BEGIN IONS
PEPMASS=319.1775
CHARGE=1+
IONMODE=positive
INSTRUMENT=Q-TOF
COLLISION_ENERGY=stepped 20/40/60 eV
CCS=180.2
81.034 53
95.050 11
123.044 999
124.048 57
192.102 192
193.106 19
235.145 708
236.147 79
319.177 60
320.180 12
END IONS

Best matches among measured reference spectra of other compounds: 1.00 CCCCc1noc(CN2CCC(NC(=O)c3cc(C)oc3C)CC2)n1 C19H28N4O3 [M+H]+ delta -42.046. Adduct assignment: [M+H]+. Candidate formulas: C8H24ClFN8O2 (+2.3 ppm), C15H27ClN2O3 (-2.5 ppm), C16H22N4O3 (+3.2 ppm), C14H24F2N4S (+3.9 ppm), C10H23N8O2P (+6.5 ppm); 24 CHNOPSFCl formulas within 10 ppm. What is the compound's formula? C16H22N4O3. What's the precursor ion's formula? C16H23N4O3+. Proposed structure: Cc1cc(C(=O)NC2CCN(Cc3nnc(C)o3)CC2)c(C)o1.
